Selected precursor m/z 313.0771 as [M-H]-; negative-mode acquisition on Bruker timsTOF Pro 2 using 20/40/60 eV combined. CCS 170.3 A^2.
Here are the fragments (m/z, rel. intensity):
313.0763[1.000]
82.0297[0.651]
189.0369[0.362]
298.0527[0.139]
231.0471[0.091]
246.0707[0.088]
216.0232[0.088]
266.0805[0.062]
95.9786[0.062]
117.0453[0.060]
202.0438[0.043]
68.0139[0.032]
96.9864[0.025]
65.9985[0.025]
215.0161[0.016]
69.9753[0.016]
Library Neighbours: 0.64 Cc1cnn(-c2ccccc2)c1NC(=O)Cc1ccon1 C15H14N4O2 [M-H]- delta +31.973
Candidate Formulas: C15H14N4O2S (+2.0 ppm), C12H12F6N2O (-3.2 ppm), C14H16ClF5 (-5.4 ppm); 66 CHNOPSFCl formulas within 10 ppm
Formula: C15H14N4O2S
Rdbe: 11
Smiles: n1occc1CC(=O)Nc1c(SC)cnn1-c1ccccc1
